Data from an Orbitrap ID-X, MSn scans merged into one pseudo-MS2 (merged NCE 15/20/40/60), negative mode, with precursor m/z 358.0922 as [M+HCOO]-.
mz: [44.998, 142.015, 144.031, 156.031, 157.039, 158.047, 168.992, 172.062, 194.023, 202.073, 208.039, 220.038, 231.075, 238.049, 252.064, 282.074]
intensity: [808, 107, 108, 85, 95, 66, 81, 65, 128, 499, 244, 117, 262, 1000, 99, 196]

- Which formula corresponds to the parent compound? C12H16ClN5O3
- Assign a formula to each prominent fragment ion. 158.047 C7H4N5-, 156.031 C7H2N5-, 144.031 C6H2N5-
- Unsaturation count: 7
- Inferred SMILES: OCC(O)Cn1cnc(Cl)c2nc(N3CCOCC3)nc1-2
- Compound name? 3-[6-chloro-8-(4-morpholinyl)-3H-purin-3-yl]-1,2-propanediol
